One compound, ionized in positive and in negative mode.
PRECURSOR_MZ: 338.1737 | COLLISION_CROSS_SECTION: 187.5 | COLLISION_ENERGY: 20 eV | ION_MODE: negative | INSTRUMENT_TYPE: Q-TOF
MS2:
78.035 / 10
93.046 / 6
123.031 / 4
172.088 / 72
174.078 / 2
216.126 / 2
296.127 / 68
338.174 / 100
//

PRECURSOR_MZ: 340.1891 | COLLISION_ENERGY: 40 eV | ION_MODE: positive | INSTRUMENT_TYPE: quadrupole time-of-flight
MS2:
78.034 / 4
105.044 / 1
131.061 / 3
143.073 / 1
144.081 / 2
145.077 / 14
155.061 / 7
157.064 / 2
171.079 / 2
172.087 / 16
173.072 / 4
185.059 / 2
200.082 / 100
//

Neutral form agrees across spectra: 339.1810 from 338.1737 as [M-H]-; 339.1818 from 340.1891 as [M+H]+.
- Write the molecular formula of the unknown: C17H21N7O
- Interpreted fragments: from the [M-H]- precursor, 296.127 C14H14N7O-; 172.088 C10H10N3-; 123.031 C4H3N4O-; 93.046 C5H5N2-; 78.035 C5H4N-
- Report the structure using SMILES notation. CCc1c(C(=O)NCc2nncn2C(C)C)cnn1-c1ccccn1
